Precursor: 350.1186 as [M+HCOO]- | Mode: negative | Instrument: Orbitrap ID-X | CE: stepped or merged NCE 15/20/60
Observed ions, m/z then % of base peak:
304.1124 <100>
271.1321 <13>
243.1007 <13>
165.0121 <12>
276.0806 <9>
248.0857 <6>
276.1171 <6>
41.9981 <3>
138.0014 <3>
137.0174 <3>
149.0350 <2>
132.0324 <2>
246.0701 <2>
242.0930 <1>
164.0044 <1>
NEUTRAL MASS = 305.1198
PRECURSOR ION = C16H20N3O4S-
FRAGMENTS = 304.1124 C15H18N3O2S-; 276.0806 C13H14N3O2S-; 271.1321 C15H17N3O2-; 248.0857 C12H14N3OS-; 165.0121 C7H5N2OS-
NEUTRAL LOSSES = CH2O2 (formic acid from the adduct) to 304.1124
DIAGNOSTIC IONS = 41.9981 = cyanate
FORMULA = C15H19N3O2S
RDBE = 8
GROUPS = amide, lactam, thioether, pyridine
SMILES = C1CC(CC)(CNC(=O)c2cnc3c(c2)NC(=O)CS3)C1
